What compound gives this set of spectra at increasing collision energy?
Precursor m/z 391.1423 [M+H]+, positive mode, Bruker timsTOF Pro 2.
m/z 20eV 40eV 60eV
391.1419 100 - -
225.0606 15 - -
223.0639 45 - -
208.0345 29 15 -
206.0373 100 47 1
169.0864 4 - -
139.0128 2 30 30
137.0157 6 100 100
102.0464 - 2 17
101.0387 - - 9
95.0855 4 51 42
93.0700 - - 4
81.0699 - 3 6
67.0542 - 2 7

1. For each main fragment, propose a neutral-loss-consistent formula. 223.0639 C11H12ClN2O+; 206.0373 C11H9ClNO+; 95.0855 C7H11+
2. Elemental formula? C20H23ClN2O4
3. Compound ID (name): 4-[({[5-(4-chlorophenyl)-4-methyl-1,3-oxazol-2-yl]methyl}carbamoyl)methyl]cyclohexane-1-carboxylic acid
4. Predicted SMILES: Cc1nc(CNC(=O)CC2CCC(C(=O)O)CC2)oc1-c1ccc(Cl)cc1
